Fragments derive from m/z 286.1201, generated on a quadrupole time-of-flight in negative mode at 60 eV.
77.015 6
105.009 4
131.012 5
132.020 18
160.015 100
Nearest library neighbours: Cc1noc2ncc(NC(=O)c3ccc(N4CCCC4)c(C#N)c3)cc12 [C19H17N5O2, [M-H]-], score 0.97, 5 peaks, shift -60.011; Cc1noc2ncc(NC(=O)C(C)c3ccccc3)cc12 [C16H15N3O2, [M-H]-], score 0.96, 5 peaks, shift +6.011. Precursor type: [M-H]-. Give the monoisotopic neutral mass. 287.1270. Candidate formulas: C7H19ClFN7O2 (+0.3 ppm), C8H17N9OS (-1.0 ppm), C15H17N3O3 (+1.3 ppm), C14H22ClNO3 (-5.0 ppm); 29 CHNOPSFCl formulas within 10 ppm. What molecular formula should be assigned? C15H17N3O3. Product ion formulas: 160.015 C7H2N3O2-, 132.020 C6H2N3O-. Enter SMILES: C1CC2OC1CC2CC(=O)Nc1cnc2onc(C)c2c1.
